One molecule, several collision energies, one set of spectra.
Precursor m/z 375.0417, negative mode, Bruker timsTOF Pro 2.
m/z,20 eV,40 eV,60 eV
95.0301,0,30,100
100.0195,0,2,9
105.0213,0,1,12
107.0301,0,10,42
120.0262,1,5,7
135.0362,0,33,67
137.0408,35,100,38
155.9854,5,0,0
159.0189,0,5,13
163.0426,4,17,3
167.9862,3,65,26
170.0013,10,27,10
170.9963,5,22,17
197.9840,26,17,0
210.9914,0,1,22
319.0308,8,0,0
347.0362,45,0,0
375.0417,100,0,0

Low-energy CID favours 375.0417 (C15H9ClFN6O3-), whereas high-energy CID favours 95.0301 (C6H4F-).
Question: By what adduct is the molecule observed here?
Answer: [M-H]-
Question: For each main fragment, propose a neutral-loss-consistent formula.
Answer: 210.9914 C8H4ClN2O3-, 170.9963 C6H4ClN2O2-, 167.9862 C7H3ClNO2-, 163.0426 C7H4FN4-, 95.0301 C6H4F-
Question: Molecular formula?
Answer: C15H10ClFN6O3
Question: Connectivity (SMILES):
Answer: O=C(Cn1nnc(-c2ccc(F)cc2)n1)Nc1ccc([N+](=O)[O-])cc1Cl
Question: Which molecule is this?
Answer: N-(2-chloro-4-nitrophenyl)-2-[5-(4-fluorophenyl)-2H-1,2,3,4-tetrazol-2-yl]acetamide
